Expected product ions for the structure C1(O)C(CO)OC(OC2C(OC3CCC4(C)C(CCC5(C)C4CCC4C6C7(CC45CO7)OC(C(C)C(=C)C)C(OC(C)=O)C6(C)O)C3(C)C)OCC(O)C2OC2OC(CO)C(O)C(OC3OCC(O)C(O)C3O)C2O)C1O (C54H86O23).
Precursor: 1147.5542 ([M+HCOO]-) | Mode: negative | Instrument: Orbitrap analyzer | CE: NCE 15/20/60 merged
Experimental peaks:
71.013 [100] C3H3O2-
85.029 [82] C4H5O2-
101.024 [72] C4H5O3-
59.013 [48] C2H3O2-
113.024 [33] C5H5O3-
89.024 [28] C3H5O3-
83.013 [27] C4H3O2-
73.029 [25] C3H5O2-
131.035 [22] C5H7O4-
